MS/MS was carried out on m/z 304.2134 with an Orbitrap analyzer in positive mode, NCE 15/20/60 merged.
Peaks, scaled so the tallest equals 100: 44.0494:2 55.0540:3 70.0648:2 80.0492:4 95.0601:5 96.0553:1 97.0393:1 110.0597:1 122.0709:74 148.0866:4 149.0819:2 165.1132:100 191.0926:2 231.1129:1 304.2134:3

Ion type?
[M+H]+
Determine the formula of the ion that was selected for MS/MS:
C16H26N5O+
Fragment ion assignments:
165.1132 C8H13N4+; 148.0866 C8H10N3+; 122.0709 C6H8N3+; 95.0601 C5H7N2+; 80.0492 C5H6N+
Precursor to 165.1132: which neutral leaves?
C8H13NO
Give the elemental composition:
C16H25N5O
Substructure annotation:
aniline nitrogen; urea; piperazine; pyrimidine
2D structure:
c1cnc(N2CCN(C(=O)NC3CCC(C)(C)C3)CC2)nc1
